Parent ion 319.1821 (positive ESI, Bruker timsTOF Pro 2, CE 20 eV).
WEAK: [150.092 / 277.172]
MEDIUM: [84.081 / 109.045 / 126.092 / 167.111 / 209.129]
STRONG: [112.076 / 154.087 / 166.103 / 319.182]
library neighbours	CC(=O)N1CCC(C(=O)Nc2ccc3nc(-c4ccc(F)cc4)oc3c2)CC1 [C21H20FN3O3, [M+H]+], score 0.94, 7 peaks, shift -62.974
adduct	[M+H]+
neutral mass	318.1744
formula	C18H23FN2O2
groups	amide; benzene ring; piperidine; aryl fluoride
smiles	CC(=O)N1CCC(C(=O)N(Cc2cccc(F)c2)C2CC2)CC1
